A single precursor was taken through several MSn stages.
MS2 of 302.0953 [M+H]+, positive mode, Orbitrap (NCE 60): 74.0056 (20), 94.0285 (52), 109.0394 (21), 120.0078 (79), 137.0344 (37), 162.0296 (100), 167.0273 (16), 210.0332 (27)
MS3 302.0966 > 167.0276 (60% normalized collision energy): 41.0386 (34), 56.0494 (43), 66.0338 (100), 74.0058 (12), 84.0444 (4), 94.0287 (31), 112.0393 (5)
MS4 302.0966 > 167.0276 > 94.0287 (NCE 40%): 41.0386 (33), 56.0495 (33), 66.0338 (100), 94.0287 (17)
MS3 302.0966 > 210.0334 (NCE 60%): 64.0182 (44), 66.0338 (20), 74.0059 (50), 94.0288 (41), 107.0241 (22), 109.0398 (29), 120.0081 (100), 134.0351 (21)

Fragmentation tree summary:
C15H16N3O2S+ -(C8H9NO)-> C7H7N2OS+
C15H16N3O2S+ -(C7H8)-> C8H8N3O2S+
formula	C15H15N3O2S
smiles	CSc1nc(=O)c2c([nH]1)NC(=O)CC2c1ccc(C)cc1
